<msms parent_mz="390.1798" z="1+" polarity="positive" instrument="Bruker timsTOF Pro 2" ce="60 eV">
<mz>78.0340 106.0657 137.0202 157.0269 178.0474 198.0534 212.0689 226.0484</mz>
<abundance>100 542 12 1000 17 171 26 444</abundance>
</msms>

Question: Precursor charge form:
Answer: [M+H]+
Question: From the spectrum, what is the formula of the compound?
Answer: C21H22F3N3O
Question: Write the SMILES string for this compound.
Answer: n1ccccc1CCN(CCC)C(=O)c1cc2cc(C(F)(F)F)ccc2n1C
